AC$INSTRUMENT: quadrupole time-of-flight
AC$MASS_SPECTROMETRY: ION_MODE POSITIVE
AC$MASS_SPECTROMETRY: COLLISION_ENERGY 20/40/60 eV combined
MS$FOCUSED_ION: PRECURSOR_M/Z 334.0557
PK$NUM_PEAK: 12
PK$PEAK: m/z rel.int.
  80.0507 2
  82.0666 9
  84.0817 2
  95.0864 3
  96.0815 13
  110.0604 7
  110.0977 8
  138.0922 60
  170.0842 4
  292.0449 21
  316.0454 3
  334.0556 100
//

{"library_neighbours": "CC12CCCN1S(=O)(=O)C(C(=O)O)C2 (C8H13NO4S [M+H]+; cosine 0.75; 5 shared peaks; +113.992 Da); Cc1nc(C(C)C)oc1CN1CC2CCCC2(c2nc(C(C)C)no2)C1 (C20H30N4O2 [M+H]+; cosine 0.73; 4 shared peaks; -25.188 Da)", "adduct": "[M+H]+", "formula": "C15H16BrN3O", "fragments": "292.0449 C13H15BrN3+, 138.0922 C8H12NO+, 110.0977 C7H12N+, 96.0815 C6H10N+, 82.0666 C5H8N+", "diagnostic_ions": "84.0817 = tetrahydropyridinium (piperidine type)", "groups": "lactam; aniline nitrogen; nitrile; benzene ring; piperidine; aryl bromide", "smiles": "N#Cc1cc(Br)ccc1NC1CC(=O)N2CCCCC12"}
